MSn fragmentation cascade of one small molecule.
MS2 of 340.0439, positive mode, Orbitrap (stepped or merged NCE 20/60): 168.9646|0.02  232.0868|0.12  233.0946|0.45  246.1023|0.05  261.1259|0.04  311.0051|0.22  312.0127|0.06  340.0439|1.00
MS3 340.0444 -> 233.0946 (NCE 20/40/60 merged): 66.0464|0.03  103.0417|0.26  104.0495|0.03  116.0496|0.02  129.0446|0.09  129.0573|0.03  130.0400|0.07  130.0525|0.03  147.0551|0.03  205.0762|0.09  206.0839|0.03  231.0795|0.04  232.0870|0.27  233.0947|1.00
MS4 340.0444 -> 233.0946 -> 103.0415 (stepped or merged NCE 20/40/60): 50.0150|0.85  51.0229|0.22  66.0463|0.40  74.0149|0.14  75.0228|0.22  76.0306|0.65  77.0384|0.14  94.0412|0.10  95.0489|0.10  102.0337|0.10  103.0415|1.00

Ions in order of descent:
C17H15BrN3+ -(C2H4Br)-> C15H11N3+
{"adduct": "[M+H]+", "formula": "C17H14BrN3", "smiles": "n1c(-c2ccc(Br)cc2)cn2c3ccccc3n(CC)c12", "name": "2-(4-bromophenyl)-9-ethyl-9H-imidazo[1,2-a]benzimidazole"}
